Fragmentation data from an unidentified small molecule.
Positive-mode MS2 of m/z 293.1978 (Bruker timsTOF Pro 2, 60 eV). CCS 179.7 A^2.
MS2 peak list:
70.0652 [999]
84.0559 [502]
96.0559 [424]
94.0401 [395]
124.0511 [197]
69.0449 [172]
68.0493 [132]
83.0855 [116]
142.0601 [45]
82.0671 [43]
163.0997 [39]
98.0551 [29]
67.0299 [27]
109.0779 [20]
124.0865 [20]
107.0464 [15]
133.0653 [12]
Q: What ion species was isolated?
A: [M+H]+
Q: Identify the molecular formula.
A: C15H24N4O2
Q: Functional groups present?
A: amide, secondary amine, pyrrolidine, pyrazole
Q: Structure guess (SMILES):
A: n1c(NC(=O)COC2CCCCC2)ccn1C1CCNC1
